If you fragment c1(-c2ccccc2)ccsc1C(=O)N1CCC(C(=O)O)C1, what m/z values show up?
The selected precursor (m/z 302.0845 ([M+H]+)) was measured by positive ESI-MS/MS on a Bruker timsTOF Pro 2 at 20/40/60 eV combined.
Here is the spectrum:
115.0552 45
159.0270 14
187.0225 100
302.0848 13
CCS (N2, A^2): 164.5
